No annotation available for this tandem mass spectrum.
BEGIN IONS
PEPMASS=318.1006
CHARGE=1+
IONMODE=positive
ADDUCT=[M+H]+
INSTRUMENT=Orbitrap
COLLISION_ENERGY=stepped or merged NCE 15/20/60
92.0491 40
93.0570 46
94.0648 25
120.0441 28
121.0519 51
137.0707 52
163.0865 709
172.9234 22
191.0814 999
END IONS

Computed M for [M+H]+: 318.1006 - 1.0073 = 317.0933
formula_candidates=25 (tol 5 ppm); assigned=C16H16ClN3O2; error=+0.7 ppm; rdbe=10
Fragments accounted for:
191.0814 C10H11N2O2+, loss of C6H6ClN
163.0865 C9H11N2O+, loss of C7H6ClNO
137.0707 C7H9N2O+, loss of C9H8ClNO
93.0570 C6H7N+, loss of C10H10ClN2O2
92.0491 C6H6N+, loss of C10H11ClN2O2
Annotation: CC(C(=O)Nc1ccccc1Cl)n1nc(C2CC2)ccc1=O, C16H16ClN3O2
